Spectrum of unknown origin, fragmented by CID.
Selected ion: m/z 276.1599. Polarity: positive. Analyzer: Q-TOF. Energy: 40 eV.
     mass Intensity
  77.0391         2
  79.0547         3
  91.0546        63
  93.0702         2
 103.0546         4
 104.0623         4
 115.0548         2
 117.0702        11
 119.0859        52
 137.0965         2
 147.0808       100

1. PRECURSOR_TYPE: [M+H]+
2. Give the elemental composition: C16H21NO3
3. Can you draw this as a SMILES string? CC(C)c1cccc(C(=O)NC(CC2CC2)C(=O)O)c1
4. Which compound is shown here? 3-cyclopropyl-2-{[3-(propan-2-yl)phenyl]formamido}propanoic acid
